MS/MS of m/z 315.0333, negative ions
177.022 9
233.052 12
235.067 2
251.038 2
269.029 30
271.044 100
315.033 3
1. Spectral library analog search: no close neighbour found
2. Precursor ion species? [M-H]-
3. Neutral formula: C16H10ClFN2O2
4. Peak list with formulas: 271.044 C15H9ClFN2-; 269.029 C15H7ClFN2-; 233.052 C15H6FN2-; 177.022 C9H6ClN2-
5. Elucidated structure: O=C(O)c1cc(Nc2ccc(F)cc2)c2cccc(Cl)c2n1
6. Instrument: Orbitrap ID-X, MSn scans merged into one pseudo-MS2
7. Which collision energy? NCE 20/30/40/60 merged
